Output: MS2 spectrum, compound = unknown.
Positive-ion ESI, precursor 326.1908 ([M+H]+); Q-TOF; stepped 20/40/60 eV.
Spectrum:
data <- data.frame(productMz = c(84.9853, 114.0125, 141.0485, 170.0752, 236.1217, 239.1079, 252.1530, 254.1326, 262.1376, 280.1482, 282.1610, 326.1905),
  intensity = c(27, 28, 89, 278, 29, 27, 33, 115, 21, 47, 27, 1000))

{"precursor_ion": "C16H28N3O2S+", "formula": "C16H27N3O2S", "rdbe": "5", "groups": "alcohol; piperidine", "smiles": "C1CC2(CCN1c1nnc(C(C)(C)C)s1)C(O)CC2OCC"}
